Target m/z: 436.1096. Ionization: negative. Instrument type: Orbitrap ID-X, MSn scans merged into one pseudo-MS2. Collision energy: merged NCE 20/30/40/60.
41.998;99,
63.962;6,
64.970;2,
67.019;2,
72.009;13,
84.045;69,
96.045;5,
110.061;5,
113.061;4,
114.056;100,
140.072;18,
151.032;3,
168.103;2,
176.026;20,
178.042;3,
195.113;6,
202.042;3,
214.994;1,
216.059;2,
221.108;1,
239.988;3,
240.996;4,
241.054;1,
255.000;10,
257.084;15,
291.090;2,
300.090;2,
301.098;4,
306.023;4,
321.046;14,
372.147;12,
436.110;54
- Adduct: [M-H]-
- Formula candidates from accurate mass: C18H20FN5O5S (-0.1 ppm), C29H15N3O2 (+1.0 ppm), C20H24ClN3O4S (-1.7 ppm); 120 CHNOPSFCl formulas within 5 ppm
- Neutral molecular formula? C20H24ClN3O4S
- Major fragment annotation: 114.056 C5H8NO2-, 84.045 C4H6NO-, 41.998 CNO-
- Predicted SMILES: CC1=C(c2cccc(Cl)c2)S(=O)(=O)N=C1N1CCC(NC(=O)C2CCCO2)CC1
- Name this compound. N-{1-[5-(3-CHLOROPHENYL)-4-METHYL-1,1-DIOXIDO-3-ISOTHIAZOLYL]-4-PIPERIDINYL}TETRAHYDRO-2-FURANCARBOXAMIDE
